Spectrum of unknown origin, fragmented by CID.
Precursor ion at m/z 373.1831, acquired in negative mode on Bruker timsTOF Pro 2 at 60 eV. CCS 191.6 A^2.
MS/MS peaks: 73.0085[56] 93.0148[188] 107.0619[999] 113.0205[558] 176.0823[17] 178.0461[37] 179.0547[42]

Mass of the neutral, [M-H]- basis: 373.1831 + 1.0073 = 374.1904 Da
Only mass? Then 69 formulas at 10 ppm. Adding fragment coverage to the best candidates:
C13H21F3N10 +0.3 ppm, 100%
C15H27FN6O2S +0.9 ppm, 100%
C14H26N6O6 -2.7 ppm, 90%
C20H24F2N4O -3.9 ppm, 100%
C20H24F2N4O or C13H21F3N10? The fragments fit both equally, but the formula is C20H24F2N4O (-3.9 ppm, RDBE 10).
Taking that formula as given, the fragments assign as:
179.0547 C10H7F2N-, loss of C10H16N3O
178.0461 C10H6F2N-, loss of C10H17N3O
113.0205 C6H3F2-, loss of C14H20N4O
107.0619 C6H7N2-, loss of C14H16F2N2O
93.0148 C6H2F-, loss of C14H21FN4O
73.0085 C6H-, loss of C14H22F2N4O
Structural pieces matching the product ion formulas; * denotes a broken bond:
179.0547 *C1CCN(*)C1c1ccc(F)c(F)c1
178.0461 *C1CCN(*)C1c1ccc(F)c(F)c1
113.0205 *c1ccc(F)c(F)c1
107.0619 *c1cnc(C)nc1C
Assigned: N-[2-(3,4-difluorophenyl)-1-(propan-2-yl)pyrrolidin-3-yl]-2,4-dimethylpyrimidine-5-carboxamide / C20H24F2N4O / Cc1ncc(C(=O)NC2CCN(C(C)C)C2c2ccc(F)c(F)c2)c(C)n1
